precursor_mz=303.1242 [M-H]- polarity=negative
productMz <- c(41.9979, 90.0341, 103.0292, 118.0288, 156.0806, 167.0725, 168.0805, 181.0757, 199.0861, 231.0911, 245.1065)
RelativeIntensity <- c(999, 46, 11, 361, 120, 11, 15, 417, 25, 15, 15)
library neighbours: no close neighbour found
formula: C18H16N4O
fragments: 181.0757 C12H9N2-; 156.0806 C11H10N-; 90.0341 C6H4N-; 41.9979 CNO-
name: 2,6-dimethyl-N'-(3-pyridinylmethylene)-3-quinolinecarbohydrazide
smiles: Cc1ccc2nc(C)c(C(=O)NN=Cc3cccnc3)cc2c1
instrument: Orbitrap ID-X
collision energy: 60% (normalized)
